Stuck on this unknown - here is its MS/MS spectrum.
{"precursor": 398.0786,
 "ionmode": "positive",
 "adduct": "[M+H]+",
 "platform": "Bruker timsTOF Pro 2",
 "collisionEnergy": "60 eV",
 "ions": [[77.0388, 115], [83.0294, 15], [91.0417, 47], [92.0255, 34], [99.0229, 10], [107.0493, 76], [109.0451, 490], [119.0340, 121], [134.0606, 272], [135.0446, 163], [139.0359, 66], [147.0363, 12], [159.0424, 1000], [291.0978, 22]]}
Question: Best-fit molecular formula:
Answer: C17H14F3N3O3S
Question: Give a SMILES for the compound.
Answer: c1(-c2nc(S(=O)(=O)Cc3ccc(C(F)(F)F)cc3)n[nH]2)ccc(OC)cc1
